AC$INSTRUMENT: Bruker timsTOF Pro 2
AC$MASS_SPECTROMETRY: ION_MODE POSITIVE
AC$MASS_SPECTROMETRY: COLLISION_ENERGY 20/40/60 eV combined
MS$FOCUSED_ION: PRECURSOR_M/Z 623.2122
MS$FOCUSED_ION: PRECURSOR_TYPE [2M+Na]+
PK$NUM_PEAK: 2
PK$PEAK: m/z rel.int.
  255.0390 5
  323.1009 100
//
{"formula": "C16H16N2O4", "fragments": "323.1009 C16H16N2NaO4+; 255.0390 C13H7N2O4+", "smiles": "O=C(OCC1CCC1)c1cc(-c2ccc3c(c2)OCO3)n[nH]1"}
